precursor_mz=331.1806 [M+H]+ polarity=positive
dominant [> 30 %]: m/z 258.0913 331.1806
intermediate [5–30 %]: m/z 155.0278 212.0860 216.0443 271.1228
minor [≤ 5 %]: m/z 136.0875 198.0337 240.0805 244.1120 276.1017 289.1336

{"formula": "C14H26N4O3S", "fragments": "258.0913 C10H16N3O3S+, 212.0860 C9H14N3OS+, 155.0278 C6H7N2OS+", "smiles": "c1(S(=O)(=O)N(CC)CC)c(C)nn(CC(=O)NC(C)C)c1C", "instrument": "Bruker timsTOF Pro 2", "collision_energy": "20 eV", "ccs": "180.9"}
